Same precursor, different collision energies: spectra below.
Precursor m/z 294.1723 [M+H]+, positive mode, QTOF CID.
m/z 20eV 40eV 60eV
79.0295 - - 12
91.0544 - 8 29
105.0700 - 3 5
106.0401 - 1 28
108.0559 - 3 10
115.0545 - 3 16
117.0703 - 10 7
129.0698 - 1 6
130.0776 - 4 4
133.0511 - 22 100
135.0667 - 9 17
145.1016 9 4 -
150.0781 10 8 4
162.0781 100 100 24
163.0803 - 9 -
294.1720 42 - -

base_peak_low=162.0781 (C7H8N5+); base_peak_high=133.0511 (C6H5N4+)
Which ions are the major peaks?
162.0781 C7H8N5+, 135.0667 C6H7N4+, 133.0511 C6H5N4+, 115.0545 C9H7+, 91.0544 C7H7+
Assigned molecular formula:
C17H19N5
Suggested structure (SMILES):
Cn1cnc2c(NCCC3(c4ccccc4)CC3)ncnc21
